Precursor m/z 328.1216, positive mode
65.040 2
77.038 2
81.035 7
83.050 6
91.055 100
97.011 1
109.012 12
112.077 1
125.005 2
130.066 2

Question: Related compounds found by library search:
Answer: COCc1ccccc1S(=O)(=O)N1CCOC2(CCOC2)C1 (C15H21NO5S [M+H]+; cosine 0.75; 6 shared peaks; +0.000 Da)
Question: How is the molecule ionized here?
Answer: [M+H]+
Question: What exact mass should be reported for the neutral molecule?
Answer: 327.1140
Question: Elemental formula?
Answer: C15H21NO5S
Question: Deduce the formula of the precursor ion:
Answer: C15H22NO5S+
Question: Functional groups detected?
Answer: methoxy; sulfonamide; benzene ring; morpholine
Question: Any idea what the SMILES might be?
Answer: COCc1ccccc1S(=O)(=O)N1CCOCC12CCOC2
Question: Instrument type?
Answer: Bruker timsTOF Pro 2
Question: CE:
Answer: 60 eV
Question: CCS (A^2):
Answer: 160.9
